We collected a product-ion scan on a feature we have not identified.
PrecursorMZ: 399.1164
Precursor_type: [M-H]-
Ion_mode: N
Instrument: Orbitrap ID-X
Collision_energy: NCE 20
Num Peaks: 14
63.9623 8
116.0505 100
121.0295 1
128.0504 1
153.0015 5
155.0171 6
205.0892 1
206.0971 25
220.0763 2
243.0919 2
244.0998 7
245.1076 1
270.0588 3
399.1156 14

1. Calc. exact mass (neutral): 400.1245
2. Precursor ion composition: C24H19N2O2S-
3. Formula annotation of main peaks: 206.0971 C15H12N-, 116.0505 C8H6N-, 63.9623 O2S-
4. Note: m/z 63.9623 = O2S-
5. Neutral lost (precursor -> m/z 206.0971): C9H7NO2S
6. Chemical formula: C24H20N2O2S
7. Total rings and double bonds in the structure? 16
8. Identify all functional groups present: sulfonamide, benzene ring, indole
9. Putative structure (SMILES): O=S(=O)(Cc1ccccc1)N1C=Cc2ccccc2C1c1c[nH]c2ccccc12
10. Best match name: IBR2
